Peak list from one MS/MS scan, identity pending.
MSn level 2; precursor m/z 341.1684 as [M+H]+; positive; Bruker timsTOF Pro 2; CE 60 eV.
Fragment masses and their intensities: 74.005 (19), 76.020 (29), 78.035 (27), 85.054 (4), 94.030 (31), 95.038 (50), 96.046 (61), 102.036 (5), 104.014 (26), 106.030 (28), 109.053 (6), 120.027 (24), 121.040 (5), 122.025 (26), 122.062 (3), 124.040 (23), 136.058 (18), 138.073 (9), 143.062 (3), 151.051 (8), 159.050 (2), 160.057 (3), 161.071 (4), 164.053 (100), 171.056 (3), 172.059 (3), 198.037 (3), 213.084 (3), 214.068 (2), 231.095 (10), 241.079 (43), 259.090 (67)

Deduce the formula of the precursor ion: C17H23F2N2O3+
Q: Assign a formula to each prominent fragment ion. 259.090 C11H13F2N2O3+, 241.079 C11H11F2N2O2+, 231.095 C10H13F2N2O2+, 164.053 C6H8F2NO2+, 138.073 C5H10F2NO+, 136.058 C5H8F2NO+, 120.027 C4H4F2NO+, 102.036 C4H5FNO+
Loss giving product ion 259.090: C6H10
Molecular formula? C17H22F2N2O3
Total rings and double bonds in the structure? 7
Functional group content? amide; pyridine; morpholine
Annotated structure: O=C(c1ccnc(OC2CCCCC2)c1)N1CCOC(C(F)F)C1
